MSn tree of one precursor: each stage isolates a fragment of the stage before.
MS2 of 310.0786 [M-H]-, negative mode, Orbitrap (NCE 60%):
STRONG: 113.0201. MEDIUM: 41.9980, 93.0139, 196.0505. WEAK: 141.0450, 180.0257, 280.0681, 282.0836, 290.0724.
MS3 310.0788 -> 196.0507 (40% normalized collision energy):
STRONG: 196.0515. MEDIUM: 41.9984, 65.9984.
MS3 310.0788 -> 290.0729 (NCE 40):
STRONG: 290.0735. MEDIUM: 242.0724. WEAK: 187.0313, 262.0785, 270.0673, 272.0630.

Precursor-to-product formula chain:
C17H10F2N3O- -(C6H4F2)-> C11H6N3O-
C17H10F2N3O- -(FH)-> C17H9FN3O-
1. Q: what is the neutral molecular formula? C17H11F2N3O
2. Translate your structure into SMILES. O=C(Nc1cnc(-c2ccccc2)nc1)c1ccc(F)c(F)c1
